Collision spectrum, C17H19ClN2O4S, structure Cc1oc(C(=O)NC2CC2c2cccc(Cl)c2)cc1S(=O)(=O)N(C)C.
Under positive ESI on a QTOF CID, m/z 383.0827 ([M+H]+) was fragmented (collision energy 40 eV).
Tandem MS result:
82.0658 6
109.0291 4
115.0548 12
116.0624 13
123.0081 8
124.0762 13
125.0231 23
140.0709 4
151.0312 24
170.9749 6
172.9907 88
216.0330 100
CCS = 199.5
